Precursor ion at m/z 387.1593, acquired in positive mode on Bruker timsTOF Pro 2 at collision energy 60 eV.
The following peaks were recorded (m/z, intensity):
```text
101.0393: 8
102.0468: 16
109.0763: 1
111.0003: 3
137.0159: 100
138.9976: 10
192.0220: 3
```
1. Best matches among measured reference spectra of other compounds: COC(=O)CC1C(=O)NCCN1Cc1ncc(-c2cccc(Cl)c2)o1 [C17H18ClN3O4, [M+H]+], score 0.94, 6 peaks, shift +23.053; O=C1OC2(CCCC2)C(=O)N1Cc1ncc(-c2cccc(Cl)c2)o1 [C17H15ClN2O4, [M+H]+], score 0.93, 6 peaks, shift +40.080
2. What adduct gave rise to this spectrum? [M+H]+
3. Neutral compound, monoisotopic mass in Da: 386.1510
4. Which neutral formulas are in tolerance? C14H24F6O5 (-2.0 ppm), C20H23ClN4O2 (+2.8 ppm), C13H26N2O11 (-4.2 ppm), C13H17F3N10O (-4.8 ppm), C21H26N2OS2 (+8.7 ppm); 112 CHNOPSFCl formulas within 10 ppm
5. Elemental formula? C20H23ClN4O2
6. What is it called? 3-(1-{[5-(4-chlorophenyl)-1,3-oxazol-2-yl]methyl}-3,5-dimethyl-1H-pyrazol-4-yl)-4-methylmorpholine
7. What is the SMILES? o1c(-c2ccc(Cl)cc2)cnc1Cn1nc(C)c(C2COCCN2C)c1C
